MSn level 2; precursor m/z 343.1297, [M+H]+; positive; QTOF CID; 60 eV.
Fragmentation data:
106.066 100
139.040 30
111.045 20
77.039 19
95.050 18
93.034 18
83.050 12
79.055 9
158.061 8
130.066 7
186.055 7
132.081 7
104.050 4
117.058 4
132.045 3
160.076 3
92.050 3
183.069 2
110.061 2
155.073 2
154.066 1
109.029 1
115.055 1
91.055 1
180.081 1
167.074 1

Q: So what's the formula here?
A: C18H18N2O5
Q: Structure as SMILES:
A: Cc1cc(CNC(=O)C2CC(=O)N(c3ccccc3)C2)oc1C(=O)O
